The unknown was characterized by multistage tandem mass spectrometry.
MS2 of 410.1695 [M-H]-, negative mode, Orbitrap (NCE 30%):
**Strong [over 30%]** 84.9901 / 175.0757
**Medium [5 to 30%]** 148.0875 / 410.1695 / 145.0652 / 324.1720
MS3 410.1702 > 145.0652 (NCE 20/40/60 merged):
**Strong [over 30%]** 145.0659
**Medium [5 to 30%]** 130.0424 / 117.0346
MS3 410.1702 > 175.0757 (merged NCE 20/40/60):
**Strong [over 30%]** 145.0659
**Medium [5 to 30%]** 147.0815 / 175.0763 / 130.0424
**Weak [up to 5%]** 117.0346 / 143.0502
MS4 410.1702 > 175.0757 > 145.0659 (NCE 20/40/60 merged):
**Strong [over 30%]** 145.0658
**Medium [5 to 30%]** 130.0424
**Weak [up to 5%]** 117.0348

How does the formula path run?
C20H23F3N3O3- -(C10H14F3N3O2)-> C10H9O-
C20H23F3N3O3- -(C9H12F3N3O)-> C11H11O2- -(CH2O)-> C10H9O-
FORMULA: C20H24F3N3O3
SMILES: Cc1c(CCC(=O)NC2(c3cccc(OC(F)(F)F)c3)CCOCC2)cnn1C
NAME: 3-(1,5-dimethyl-1H-pyrazol-4-yl)-N-{4-[3-(trifluoromethoxy)phenyl]oxan-4-yl}propanamide
